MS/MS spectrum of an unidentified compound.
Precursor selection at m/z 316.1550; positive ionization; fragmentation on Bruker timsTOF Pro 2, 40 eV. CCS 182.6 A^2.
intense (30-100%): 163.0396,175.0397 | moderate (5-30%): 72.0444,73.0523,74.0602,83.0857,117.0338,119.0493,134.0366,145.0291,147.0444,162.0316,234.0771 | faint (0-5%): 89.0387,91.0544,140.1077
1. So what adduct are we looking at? [M+H]+
2. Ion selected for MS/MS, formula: C18H22NO4+
3. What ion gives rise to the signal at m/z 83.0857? C6H11+
4. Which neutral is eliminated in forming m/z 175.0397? C8H15NO
5. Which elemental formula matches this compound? C18H21NO4
6. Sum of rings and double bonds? 9
7. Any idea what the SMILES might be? CN(C(=O)COc1ccc2ccc(=O)oc2c1)C1CCCCC1
